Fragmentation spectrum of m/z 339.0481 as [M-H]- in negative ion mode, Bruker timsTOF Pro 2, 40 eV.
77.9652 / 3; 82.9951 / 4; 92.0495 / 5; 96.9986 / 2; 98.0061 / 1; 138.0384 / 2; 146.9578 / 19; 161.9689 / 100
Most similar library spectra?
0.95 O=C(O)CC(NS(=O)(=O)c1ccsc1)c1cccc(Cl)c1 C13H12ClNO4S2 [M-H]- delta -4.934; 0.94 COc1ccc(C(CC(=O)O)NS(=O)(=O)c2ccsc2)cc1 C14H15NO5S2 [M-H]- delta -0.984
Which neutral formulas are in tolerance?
C14H16N2O4S2 (+0.7 ppm), C17H10ClFN4O (+7.8 ppm), C12H15F3N2O2S2 (+7.9 ppm); 119 CHNOPSFCl formulas within 10 ppm
Neutral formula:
C14H16N2O4S2
Which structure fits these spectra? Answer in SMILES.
Cc1ccc(C(C)(C)NS(=O)(=O)c2csc(C(=O)O)c2)cn1
